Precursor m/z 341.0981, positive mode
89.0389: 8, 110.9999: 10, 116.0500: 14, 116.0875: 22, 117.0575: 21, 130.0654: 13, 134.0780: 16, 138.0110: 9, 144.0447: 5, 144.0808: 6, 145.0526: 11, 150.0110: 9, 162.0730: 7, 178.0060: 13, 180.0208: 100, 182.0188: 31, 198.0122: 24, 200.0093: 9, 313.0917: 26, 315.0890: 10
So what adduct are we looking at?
[M+H]+
Mass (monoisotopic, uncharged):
340.0902
Based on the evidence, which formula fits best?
C15H15ClF2N4O
Q: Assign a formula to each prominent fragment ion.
134.0780 C6H10F2N+, 116.0875 C6H11FN+, 110.9999 C6H4Cl+
Canonical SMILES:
O=C(c1cn(-c2ccccc2Cl)nn1)N1CCCCC1C(F)F
MS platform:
Bruker timsTOF Pro 2
CE:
stepped 20/40/60 eV
CCS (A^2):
172.9
